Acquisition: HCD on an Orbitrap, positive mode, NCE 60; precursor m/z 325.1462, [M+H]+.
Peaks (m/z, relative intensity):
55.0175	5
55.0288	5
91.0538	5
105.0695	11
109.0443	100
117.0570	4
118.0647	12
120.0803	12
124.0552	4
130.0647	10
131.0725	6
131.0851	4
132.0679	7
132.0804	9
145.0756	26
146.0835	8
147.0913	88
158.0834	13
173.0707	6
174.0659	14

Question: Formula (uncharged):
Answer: C18H17FN4O
Question: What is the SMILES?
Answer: Cc1cccc(Nc2nc(=O)c(Cc3ccc(F)cc3)n[nH]2)c1C
